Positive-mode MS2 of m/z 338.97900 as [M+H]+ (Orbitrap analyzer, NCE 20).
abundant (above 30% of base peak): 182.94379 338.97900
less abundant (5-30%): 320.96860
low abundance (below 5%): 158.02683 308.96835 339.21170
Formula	C13H11BrN2O2S
Groups	amide, benzene ring, thiazole, aryl bromide
Smiles	O=C(Nc1nc2c(s1)COCC2)c1ccccc1Br
